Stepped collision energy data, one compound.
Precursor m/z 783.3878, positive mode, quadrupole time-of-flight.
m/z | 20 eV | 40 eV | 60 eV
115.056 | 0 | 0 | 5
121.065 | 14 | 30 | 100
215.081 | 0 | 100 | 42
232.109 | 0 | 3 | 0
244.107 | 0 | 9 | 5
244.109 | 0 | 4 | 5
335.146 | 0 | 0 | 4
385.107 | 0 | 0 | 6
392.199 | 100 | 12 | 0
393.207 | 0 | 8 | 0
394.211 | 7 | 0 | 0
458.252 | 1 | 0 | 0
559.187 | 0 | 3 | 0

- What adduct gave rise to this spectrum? [2M+H]+
- Proposed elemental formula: C23H25N3O3
- SMILES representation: COc1ccc(Cn2cc(C(=O)NCC3CCOC3c3ccccc3)cn2)cc1
